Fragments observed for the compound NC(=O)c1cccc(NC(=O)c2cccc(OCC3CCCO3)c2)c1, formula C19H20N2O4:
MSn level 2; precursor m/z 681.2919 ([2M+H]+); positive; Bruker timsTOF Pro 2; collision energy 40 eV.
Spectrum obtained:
205.088 22
257.096 6
296.092 25 C17H14NO4+
324.125 100 C19H18NO4+
Ion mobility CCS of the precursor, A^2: 254.6
